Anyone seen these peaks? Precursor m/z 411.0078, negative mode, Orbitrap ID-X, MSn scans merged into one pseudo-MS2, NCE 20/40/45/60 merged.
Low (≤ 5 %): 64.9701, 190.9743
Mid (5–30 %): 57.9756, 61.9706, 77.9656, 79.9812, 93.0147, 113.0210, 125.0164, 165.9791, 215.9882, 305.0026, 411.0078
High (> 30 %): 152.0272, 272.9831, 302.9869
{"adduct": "[M-H]-", "formula": "C17H17ClN2O2S3", "groups": "sulfonamide, benzene ring, thiophene, thiazole, aryl chloride", "smiles": "Cc1csc(-c2cc(S(=O)(=O)NCCc3ccc(Cl)cc3)c(C)s2)n1", "name": "N-[2-(4-chlorophenyl)ethyl]-2-methyl-5-(4-methyl-1,3-thiazol-2-yl)thiophene-3-sulfonamide"}
